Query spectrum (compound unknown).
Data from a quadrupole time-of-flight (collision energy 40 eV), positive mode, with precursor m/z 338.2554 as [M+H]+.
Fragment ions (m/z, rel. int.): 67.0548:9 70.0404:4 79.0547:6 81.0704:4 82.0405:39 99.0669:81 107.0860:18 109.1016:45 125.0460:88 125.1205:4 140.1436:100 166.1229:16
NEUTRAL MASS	337.2478
PRECURSOR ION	C17H32N5O2+
FRAGMENTS	140.1436 C9H18N+; 125.0460 C4H5N4O+; 99.0669 C3H7N4+
FORMULA	C17H31N5O2
RDBE	5
GROUPS	alcohol; urea
SMILES	CN(CC1(O)CCCCCC1)C(=O)NCc1ncnn1C(C)(C)C
